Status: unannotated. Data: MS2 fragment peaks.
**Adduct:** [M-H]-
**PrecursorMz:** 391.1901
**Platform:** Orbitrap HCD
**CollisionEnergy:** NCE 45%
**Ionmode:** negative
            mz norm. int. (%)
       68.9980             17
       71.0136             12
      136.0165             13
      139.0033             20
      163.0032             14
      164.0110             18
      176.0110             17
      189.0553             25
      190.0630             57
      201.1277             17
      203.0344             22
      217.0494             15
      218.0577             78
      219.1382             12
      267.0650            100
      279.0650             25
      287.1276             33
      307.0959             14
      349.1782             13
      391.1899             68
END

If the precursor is [M-H]-, then M = 391.1901 + 1.0073 = 392.1974 Da.
The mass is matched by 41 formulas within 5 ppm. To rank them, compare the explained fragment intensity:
C25H28O4 -3.5 ppm, 98%
C23H30F2OS -3.0 ppm, 92%
C15H26F2N6O4 -2.5 ppm, 88%
Discriminating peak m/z 68.9980: C25H28O4 explains as C3HO2-; C23H30F2OS has no candidate.
Formula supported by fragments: C25H28O4, -3.5 ppm, RDBE 12.
Key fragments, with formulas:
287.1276 C17H19O4-, loss of C8H8
267.0650 C16H11O4-, loss of C9H16
218.0577 C12H10O4-, loss of C13H17
203.0344 C11H7O4-, loss of C14H20
190.0630 C11H10O3-, loss of C14H17O
189.0553 C11H9O3-, loss of C14H18O
164.0110 C8H4O4-, loss of C17H23
Identity: 8-[(2E)-3,7-dimethylocta-2,6-dienyl]-5,7-dihydroxy-2-phenyl-2,3-dihydrochromen-4-one, C25H28O4, structure C(CC=C(C)C)C(C)=CCc1c(O)cc(O)c2c1OC(c1ccccc1)CC2=O.
Biosynthetic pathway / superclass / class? Shikimates and Phenylpropanoids > Flavonoids > Flavanones
Where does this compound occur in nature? Helichrysum hyphocephalum, Boesenbergia rotunda
